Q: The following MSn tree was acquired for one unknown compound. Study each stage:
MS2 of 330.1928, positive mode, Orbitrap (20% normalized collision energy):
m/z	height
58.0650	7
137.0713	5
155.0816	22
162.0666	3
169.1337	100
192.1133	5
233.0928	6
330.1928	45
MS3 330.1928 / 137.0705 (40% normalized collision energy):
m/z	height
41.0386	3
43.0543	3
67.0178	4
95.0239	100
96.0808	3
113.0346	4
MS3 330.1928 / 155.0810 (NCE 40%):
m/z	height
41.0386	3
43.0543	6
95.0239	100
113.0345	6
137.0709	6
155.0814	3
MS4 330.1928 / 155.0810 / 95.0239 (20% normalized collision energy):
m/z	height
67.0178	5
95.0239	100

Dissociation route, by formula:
C17H24N5O2+, minus C10H15N3O gives C7H9N2O+
- Which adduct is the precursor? [M+H]+
- Deduce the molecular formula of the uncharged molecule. C17H23N5O2
- Elucidated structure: CC(=O)NCC1CCCN(Cc2noc(-c3cncc(C)c3)n2)C1
